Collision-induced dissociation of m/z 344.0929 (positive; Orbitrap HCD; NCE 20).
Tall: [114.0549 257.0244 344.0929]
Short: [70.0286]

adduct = [M+H]+
formula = C15H19Cl2N3O2
precursor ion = C15H20Cl2N3O2+
smiles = O=C(N1CCOCC1)N1CCN(c2ccc(Cl)c(Cl)c2)CC1
